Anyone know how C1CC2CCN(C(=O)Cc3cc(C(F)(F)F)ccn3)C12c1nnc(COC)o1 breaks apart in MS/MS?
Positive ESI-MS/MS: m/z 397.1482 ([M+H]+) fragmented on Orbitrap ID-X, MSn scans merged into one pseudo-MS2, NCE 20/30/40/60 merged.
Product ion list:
S, 30-100%: 96.0807 121.0759 140.0305 178.0474 188.0318 293.0897
M, 5-30%: 54.0338 55.0542 63.0228 82.0650 83.0290 94.0650 100.0181 113.0196 133.0259 141.0258 160.0368 210.1237 235.0604 265.0947
